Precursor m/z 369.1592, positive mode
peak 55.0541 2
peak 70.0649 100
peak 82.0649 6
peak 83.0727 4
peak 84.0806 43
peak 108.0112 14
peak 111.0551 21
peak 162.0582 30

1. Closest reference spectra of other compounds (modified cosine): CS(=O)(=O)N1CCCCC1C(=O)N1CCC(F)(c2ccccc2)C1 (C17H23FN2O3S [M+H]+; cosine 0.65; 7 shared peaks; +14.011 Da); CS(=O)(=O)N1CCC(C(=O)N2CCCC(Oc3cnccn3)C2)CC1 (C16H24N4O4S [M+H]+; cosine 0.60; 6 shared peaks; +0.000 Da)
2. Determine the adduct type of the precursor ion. [M+H]+
3. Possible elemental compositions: C16H24N4O4S (+0.3 ppm), C17H30Cl2O4 (-0.5 ppm), C11H24F4N4O3S (+3.8 ppm), C13H22F6N2O3 (-4.2 ppm), C17H25N2O5P (+4.9 ppm); 42 CHNOPSFCl formulas within 5 ppm
4. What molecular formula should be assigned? C16H24N4O4S
5. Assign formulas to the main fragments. 162.0582 C6H12NO2S+; 111.0551 C5H7N2O+; 108.0112 C2H6NO2S+; 84.0806 C5H10N+; 70.0649 C4H8N+
6. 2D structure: Cc1ccc(OC2CCN(C(=O)C3CCN(S(C)(=O)=O)CC3)C2)nn1
7. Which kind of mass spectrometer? Orbitrap ID-X
8. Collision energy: 60% (normalized)
